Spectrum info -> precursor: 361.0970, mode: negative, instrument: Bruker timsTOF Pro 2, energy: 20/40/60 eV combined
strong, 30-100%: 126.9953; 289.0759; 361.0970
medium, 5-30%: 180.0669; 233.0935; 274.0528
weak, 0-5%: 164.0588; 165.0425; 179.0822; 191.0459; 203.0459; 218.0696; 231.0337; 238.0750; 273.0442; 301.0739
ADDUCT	[M-H]-
NEUTRAL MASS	362.1033
PRECURSOR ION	C18H18ClN2O4-
FORMULA	C18H19ClN2O4
RDBE	10
GROUPS	amide; methoxy; benzene ring; aryl chloride
SMILES	c1(Cl)cccc(OC(C)C(=O)Nc2cc(NC(C)=O)ccc2OC)c1
